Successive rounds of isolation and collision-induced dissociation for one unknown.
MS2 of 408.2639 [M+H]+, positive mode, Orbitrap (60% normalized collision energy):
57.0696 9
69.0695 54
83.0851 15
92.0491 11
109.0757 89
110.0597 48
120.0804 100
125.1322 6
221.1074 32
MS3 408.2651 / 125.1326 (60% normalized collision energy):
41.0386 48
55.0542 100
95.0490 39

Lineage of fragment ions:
C25H34N3O2+, minus C16H17N3O2 gives C9H17+
formula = C25H33N3O2
smiles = CC(C)C1CCC(C(=O)NC(Cc2ccccc2)C(=O)NCc2ccccn2)CC1
